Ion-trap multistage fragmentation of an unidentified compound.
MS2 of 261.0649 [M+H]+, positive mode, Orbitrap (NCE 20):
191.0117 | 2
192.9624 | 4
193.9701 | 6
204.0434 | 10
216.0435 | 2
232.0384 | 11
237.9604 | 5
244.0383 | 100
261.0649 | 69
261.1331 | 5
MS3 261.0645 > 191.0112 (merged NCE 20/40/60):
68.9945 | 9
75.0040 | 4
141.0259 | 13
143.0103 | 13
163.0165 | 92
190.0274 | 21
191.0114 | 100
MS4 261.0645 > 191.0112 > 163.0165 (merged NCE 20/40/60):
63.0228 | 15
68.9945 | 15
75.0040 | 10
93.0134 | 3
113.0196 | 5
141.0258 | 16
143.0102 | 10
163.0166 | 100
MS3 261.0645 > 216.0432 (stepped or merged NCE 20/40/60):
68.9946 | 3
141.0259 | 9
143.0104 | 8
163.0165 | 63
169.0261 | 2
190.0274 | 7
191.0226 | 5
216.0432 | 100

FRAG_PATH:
C11H9F4N2O+ -(CH3NO)-> C10H6F4N+
Q: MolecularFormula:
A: C11H8F4N2O
Q: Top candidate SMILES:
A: NCc1cc(-c2ccc(F)c(C(F)(F)F)c2)no1
